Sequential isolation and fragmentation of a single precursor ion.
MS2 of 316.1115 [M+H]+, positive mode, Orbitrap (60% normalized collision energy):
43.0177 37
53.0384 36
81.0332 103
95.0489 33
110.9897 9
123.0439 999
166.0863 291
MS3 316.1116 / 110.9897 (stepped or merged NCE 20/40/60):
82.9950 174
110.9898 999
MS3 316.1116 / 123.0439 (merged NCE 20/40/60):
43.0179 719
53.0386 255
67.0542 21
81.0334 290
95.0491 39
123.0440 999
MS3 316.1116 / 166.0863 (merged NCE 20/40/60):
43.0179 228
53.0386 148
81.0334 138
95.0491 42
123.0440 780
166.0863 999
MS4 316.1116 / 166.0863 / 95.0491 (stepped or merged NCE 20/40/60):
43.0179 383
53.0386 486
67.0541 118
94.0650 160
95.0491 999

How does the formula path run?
C16H18N3O2S+, minus C9H11N3S gives C7H7O2+
C16H18N3O2S+, minus C7H6N2S gives C9H12NO2+, minus C3H5NO gives C6H7O+
1. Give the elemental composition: C16H17N3O2S
2. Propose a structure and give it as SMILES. Cc1cc(C(=O)NCCn2ccc(-c3cccs3)n2)c(C)o1
